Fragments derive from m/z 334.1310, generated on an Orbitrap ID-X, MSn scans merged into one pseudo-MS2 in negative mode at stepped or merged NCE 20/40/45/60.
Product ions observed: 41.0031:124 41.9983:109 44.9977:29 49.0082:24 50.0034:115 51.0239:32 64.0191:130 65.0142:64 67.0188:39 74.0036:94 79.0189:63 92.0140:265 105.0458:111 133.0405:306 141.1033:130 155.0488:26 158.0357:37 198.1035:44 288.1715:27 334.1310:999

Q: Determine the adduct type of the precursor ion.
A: [M-H]-
Q: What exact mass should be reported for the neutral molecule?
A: 335.1382
Q: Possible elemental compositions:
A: C18H17N5O2 (+0.2 ppm), C11H22F4N3O2P (-0.9 ppm), C12H24F3NO4S (+1.4 ppm), C15H21ClF3N3 (+2.0 ppm), C8H23F2N7OS2 (+2.7 ppm); 24 CHNOPSFCl formulas within 5 ppm
Q: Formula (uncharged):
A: C18H17N5O2
Q: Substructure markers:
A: 41.9983 = cyanate
Q: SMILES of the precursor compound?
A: CC(C)n1ncc2ccc(NC(=O)c3cc(-c4ccco4)[nH]n3)cc21
